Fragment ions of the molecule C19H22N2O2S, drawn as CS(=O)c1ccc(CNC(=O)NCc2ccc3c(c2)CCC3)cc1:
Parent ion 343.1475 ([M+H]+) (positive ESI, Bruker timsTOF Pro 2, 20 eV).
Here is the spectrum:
m/z, Relative, annotation
131.086, 100, C10H11+
196.043, 30, C9H10NO2S+
213.070, 10, 
343.148, 3, C19H23N2O2S+
225.070, 2, 
